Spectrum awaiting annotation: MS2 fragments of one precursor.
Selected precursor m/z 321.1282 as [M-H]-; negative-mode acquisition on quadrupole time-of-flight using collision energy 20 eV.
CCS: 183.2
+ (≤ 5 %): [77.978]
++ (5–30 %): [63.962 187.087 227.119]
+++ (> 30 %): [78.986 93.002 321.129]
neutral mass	322.1351
precursor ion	C16H21N2O3S-
fragments	227.119 C14H15N2O-, 187.087 C11H11N2O-, 93.002 C2H5O2S-, 78.986 CH3O2S-, 63.962 O2S-
formula	C16H22N2O3S
groups	amide; sulfone; nitrile; benzene ring
smiles	CC(C)(CS(C)(=O)=O)NC(=O)c1ccc(C(C)(C)C#N)cc1
name	4-(1-cyano-1-methylethyl)-N-(1-methanesulfonyl-2-methylpropan-2-yl)benzamide
